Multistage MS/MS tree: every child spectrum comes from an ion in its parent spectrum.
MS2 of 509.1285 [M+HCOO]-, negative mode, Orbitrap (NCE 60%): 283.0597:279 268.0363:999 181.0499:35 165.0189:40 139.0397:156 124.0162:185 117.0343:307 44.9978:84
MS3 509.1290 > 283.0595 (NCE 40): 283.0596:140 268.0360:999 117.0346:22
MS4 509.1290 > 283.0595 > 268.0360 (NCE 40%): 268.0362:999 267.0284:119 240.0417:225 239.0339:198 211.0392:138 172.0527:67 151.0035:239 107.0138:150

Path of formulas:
C23H25O13- -(C7H14O8)-> C16H11O5- -(CH3)-> C15H8O5-
Question: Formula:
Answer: C22H24O11
Question: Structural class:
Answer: Organic oxygen compounds > Organooxygen compounds > Carbohydrates and carbohydrate conjugates
Question: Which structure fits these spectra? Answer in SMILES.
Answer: COc1cc(O)c2c(=O)cc(C3(O)C=CC(OC4OC(CO)C(O)C(O)C4O)C=C3)oc2c1
